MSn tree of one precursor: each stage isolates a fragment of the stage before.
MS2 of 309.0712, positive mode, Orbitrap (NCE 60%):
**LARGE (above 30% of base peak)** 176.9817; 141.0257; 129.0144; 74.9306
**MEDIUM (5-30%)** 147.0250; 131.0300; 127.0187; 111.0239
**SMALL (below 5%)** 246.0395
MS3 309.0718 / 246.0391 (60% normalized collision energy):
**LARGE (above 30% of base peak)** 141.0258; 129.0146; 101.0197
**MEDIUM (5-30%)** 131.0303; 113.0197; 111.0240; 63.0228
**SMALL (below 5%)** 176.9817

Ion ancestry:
C11H15F2N2O4S+, minus CH5NO2 gives C10H10F2NO2S+
adduct	[M+NH4]+
formula	C11H11F2NO4S
smiles	O=C(O)C1CCCN1S(=O)(=O)c1c(F)cccc1F
